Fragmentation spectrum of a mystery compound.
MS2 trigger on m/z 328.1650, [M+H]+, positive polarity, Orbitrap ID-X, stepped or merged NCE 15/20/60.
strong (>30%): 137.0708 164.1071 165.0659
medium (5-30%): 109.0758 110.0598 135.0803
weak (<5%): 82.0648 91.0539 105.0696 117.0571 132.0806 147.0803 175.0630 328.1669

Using [M+H]+, the arithmetic 328.1650 - 1.0073 gives 327.1577 Da for M.
Entry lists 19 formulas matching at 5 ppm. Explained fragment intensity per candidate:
C13H22ClN7O +0.9 ppm, 100%
C12H22N7O2P +1.4 ppm, 100%
C18H21N3O3 -1.7 ppm, 100%
C11H18FN9O2 +3.0 ppm, 100%
Result: C18H21N3O3 (-1.7 ppm, RDBE 10). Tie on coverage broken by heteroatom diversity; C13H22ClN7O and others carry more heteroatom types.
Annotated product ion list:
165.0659 C8H9N2O2+, loss of C10H13NO
164.1071 C10H14NO+, loss of C8H8N2O2
137.0708 C7H9N2O+, loss of C11H13NO2
135.0803 C9H11O+, loss of C9H11N3O2
109.0758 C6H9N2+, loss of C12H13NO3
Fragment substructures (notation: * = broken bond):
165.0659 *C(=O)Nc1c(C)ccn(C)c1=O
164.1071 *N1CCc2c(cccc2OC)C1
137.0708 *Nc1c(C)ccn(C)c1=O
Solution: N-(1,4-dimethyl-2-oxo-1,2-dihydropyridin-3-yl)-5-methoxy-1,2,3,4-tetrahydroisoquinoline-2-carboxamide (C18H21N3O3), SMILES COc1cccc2c1CCN(C(=O)Nc1c(C)ccn(C)c1=O)C2.
